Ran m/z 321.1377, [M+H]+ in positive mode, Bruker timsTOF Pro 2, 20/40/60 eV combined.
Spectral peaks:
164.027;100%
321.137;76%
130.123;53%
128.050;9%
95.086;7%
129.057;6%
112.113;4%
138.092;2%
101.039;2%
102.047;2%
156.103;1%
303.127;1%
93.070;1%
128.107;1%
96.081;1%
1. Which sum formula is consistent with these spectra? C17H21ClN2O2
2. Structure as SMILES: CC1CC(CO)CCN1C(=O)Cc1c[nH]c2ccc(Cl)cc12
